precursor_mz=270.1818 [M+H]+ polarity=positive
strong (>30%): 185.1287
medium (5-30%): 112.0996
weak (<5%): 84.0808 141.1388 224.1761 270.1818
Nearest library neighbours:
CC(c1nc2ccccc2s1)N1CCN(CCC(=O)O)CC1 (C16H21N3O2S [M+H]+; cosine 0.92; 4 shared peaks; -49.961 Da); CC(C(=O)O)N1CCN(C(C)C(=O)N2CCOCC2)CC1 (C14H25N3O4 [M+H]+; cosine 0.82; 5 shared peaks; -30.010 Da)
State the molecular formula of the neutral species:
C13H23N3O3
Fragment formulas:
185.1287 C9H17N2O2+; 112.0996 C6H12N2+; 84.0808 C5H10N+
Detected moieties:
carboxylic acid, amide, tertiary amine, piperazine
Structure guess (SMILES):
CC(C(=O)O)N1CCN(C(C)C(=O)NC2CC2)CC1
Name:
2-{4-[1-(cyclopropylcarbamoyl)ethyl]piperazin-1-yl}propanoic acid
Instrument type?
Orbitrap ID-X
Collision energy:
30% (normalized)
